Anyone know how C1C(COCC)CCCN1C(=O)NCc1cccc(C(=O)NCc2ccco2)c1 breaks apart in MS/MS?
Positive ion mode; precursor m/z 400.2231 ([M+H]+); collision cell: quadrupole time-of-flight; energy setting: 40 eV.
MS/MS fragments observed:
strong (>30%): 81.034 [C5H5O+] 98.097 [C6H12N+] 144.139 [C8H18NO+]
medium (5-30%): 88.039 96.082 [C6H10N+] 116.071 124.076 [C7H10NO+] 126.092 [C7H12NO+] 142.087 [C7H12NO2+] 160.040 [C9H6NO2+] 170.119 [C9H16NO2+]
weak (<5%): 259.143 [C15H19N2O2+]
CCS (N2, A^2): 194.3
